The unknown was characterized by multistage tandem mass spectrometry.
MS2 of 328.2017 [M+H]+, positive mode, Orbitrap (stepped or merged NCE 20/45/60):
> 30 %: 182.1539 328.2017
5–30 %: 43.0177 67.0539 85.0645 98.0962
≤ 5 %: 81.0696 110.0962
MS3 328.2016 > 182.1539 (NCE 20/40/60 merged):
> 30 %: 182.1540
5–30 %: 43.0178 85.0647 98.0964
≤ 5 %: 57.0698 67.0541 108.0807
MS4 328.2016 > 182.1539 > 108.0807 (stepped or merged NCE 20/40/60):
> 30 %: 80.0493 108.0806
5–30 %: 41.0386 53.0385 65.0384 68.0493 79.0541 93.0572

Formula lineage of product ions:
C19H26N3O2+ -(C8H6N2O)-> C11H20NO+ -(C4H10O)-> C7H10N+
Provide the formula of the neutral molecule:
C19H25N3O2
Write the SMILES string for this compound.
c1(=O)c2ccccc2ncn1CC1CCN(CC2CCCO2)CC1
